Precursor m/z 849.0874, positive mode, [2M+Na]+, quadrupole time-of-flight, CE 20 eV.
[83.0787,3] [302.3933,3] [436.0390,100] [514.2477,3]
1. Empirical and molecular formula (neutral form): C19H15N3O4S2
2. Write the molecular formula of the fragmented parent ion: C38H30N6NaO8S4+
3. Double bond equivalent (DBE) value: 14
